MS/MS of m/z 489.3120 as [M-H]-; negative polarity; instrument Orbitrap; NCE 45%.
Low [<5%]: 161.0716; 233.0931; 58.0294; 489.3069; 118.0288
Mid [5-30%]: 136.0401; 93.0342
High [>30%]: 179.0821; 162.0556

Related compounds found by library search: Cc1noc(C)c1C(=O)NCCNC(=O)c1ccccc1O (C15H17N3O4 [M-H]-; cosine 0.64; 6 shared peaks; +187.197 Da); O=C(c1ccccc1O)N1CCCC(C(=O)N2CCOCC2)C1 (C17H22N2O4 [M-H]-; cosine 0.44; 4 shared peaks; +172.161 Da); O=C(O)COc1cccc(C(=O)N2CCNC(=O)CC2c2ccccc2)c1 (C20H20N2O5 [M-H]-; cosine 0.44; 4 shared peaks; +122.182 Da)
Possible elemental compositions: C29H44F2N2S (-0.1 ppm), C31H42N2O3 (-0.5 ppm), C28H43FN2O4 (-2.9 ppm), C20H45ClF2N6O3 (-3.5 ppm); 41 CHNOPSFCl formulas within 5 ppm
Candidate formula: C31H42N2O3
Formula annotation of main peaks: 179.0821 C9H11N2O2-; 162.0556 C9H8NO2-; 136.0401 C7H6NO2-
Ontology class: Benzene and substituted derivatives / Benzoic acids and derivatives
Can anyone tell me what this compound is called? Edasalonexent
Give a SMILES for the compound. C(C=CCC=CCC)C=CCC=CCC=CCC=CCCC(=O)NCCNC(=O)c1ccccc1O
